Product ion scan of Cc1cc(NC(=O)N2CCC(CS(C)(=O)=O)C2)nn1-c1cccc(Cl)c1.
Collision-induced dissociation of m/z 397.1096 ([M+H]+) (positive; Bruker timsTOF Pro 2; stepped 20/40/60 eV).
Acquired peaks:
397.1111:999[C17H22ClN4O3S+] 234.0439:806[C11H9ClN3O+] 164.0750:363[C6H14NO2S+] 84.0814:60[C5H10N+] 190.0545:42[C7H12NO3S+] 164.0274:41 131.0734:41 165.0236:39 167.0383:22 191.0380:22
